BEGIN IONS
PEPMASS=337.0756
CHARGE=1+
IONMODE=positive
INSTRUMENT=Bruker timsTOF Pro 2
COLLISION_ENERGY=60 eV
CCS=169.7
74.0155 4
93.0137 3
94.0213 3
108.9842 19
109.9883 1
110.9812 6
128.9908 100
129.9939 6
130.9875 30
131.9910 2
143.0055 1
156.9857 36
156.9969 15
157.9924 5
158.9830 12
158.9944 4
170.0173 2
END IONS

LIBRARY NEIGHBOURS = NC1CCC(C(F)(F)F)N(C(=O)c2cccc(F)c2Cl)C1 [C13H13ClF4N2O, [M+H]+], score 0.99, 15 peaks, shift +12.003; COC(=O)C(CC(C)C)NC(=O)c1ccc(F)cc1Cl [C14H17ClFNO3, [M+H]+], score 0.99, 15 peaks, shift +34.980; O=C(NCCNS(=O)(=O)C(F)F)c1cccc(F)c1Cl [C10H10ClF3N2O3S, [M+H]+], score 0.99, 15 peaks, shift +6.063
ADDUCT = [M+H]+
FORMULA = C16H14ClFN2O3
GROUPS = ester, amide, methoxy, benzene ring, pyridine, aryl fluoride, aryl chloride
SMILES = COC(=O)CN(C(=O)c1cccc(F)c1Cl)c1cccc(C)n1
NAME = methyl 2-[1-(2-chloro-3-fluorophenyl)-N-(6-methylpyridin-2-yl)formamido]acetate
